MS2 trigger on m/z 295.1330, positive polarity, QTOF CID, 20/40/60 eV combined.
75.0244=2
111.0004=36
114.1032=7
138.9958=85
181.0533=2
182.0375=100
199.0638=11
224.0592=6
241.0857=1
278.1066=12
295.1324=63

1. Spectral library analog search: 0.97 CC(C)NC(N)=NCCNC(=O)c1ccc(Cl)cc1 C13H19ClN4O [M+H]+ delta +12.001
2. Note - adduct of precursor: [M+H]+
3. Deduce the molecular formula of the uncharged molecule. C14H19ClN4O
4. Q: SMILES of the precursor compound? NC(=NCCNC(=O)c1ccc(Cl)cc1)NCC1CC1
